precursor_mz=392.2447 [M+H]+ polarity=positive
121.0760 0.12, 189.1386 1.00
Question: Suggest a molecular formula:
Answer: C23H29N5O
Question: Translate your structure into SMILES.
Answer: n1c2c(cn1C1CCCC1)CCCC2NC(=O)Nc1ccc(C(C)(C)C#N)cc1
Question: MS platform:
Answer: Orbitrap ID-X
Question: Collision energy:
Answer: 30% (normalized)
